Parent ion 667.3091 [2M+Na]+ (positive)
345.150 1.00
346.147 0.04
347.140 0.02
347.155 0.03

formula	C16H20F2N4O
rdbe	8
instrument	Bruker timsTOF Pro 2
collision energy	stepped 20/40/60 eV
ccs	231.5
